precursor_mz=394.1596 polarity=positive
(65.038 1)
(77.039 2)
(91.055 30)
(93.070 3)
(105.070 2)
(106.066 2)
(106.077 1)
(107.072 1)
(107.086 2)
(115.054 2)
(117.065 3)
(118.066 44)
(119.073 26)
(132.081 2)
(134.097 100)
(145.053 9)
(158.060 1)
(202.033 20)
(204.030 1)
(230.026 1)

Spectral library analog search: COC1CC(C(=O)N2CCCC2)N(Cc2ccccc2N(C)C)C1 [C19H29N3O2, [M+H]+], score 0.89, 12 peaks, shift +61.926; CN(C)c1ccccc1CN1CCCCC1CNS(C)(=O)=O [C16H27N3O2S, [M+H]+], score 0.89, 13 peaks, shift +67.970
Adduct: [M+H]+
Monoisotopic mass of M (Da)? 393.1511
Which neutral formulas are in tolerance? C27H20FNO (-1.4 ppm), C22H23N3O2S (+3.1 ppm), C19H27N3O2S2 (-5.5 ppm); 118 CHNOPSFCl formulas within 10 ppm
Chemical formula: C22H23N3O2S
Assign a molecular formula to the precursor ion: C22H24N3O2S+
Product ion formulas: 202.033 C11H8NOS+; 134.097 C9H12N+; 119.073 C8H9N+; 118.066 C8H8N+; 91.055 C7H7+
What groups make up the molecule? amide; aniline nitrogen; benzene ring; thiazole
SMILES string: C(c1ccccc1N(C)C)N(C)C(=O)c1cnc(-c2ccc3c(c2)CCO3)s1
Give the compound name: 2-(2,3-dihydro-1-benzofuran-5-yl)-N-{[2-(dimethylamino)phenyl]methyl}-N-methyl-1,3-thiazole-5-carboxamide
Instrument: Bruker timsTOF Pro 2
Energy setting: 60 eV
Collision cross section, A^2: 201.3
